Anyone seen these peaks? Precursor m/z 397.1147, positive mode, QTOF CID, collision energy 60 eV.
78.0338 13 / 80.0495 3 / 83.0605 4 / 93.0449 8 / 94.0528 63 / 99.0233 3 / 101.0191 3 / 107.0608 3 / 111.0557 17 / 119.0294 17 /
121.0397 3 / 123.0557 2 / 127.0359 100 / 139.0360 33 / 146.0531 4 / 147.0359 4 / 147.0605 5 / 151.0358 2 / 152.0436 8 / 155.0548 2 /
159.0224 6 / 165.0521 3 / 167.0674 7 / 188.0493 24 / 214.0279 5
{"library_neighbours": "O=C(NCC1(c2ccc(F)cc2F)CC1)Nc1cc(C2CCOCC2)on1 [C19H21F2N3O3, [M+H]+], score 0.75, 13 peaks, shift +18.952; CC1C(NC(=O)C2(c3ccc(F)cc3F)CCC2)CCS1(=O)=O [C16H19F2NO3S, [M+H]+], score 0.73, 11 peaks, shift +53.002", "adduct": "[M+H]+", "formula": "C17H18F2N4O3S", "fragments": "167.0674 C10H9F2+; 139.0360 C8H5F2+; 127.0359 C7H5F2+; 119.0294 C8H4F+; 111.0557 C5H7N2O+; 94.0528 C5H6N2+; 93.0449 C5H5N2+; 78.0338 C5H4N+", "smiles": "CNS(=O)(=O)c1ccc(NC(=O)NCC2(c3ccc(F)cc3F)CC2)nc1"}
